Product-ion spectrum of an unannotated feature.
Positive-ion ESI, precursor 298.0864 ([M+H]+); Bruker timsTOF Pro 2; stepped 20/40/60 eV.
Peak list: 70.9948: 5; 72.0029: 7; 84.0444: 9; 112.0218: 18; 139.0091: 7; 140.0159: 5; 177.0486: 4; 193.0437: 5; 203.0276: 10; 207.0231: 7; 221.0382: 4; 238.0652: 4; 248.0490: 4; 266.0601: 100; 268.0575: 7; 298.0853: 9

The [M+H]+ assignment implies a neutral mass of 298.0864 - 1.0073 = 297.0791 Da.
43 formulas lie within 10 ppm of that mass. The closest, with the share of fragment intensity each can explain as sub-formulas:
C9H16FN3O5S -1.2 ppm, 77%
C12H15N3O4S +2.7 ppm, 94%
C10H17F2N3OS2 +3.4 ppm, 77%
C7H16ClN7O2S +5.6 ppm, 94%
Coverage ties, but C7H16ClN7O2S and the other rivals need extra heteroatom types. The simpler C12H15N3O4S is right (+2.7 ppm; RDBE 7).
Reading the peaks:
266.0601 C11H12N3O3S+, loss of methanol (CH4O)
203.0276 C10H7N2OS+, loss of C2H9NO3
139.0091 C6H5NOS+, loss of C6H11N2O3
112.0218 C5H6NS+, loss of C7H10N2O4
84.0444 C4H6NO+, loss of C8H10N2O3S
Putative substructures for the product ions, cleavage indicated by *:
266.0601 *Cc1nc(C)c(C(=O)NC2CCC(=O)NC2=O)s1
139.0091 *Cc1nc(C)c(C(*)=O)s1
112.0218 *Cc1nc(C)c(*)s1
Spectrum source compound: COCc1nc(C)c(C(=O)NC2CCC(=O)NC2=O)s1, C12H15N3O4S.
